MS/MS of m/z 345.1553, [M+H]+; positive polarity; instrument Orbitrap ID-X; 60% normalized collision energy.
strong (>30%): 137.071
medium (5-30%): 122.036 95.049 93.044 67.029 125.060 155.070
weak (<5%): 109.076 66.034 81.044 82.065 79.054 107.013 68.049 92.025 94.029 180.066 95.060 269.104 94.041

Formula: C17H20N4O4
Smiles: COc1cc(NC(=O)c2cc(N3CCOCC3)ncn2)cc(OC)c1
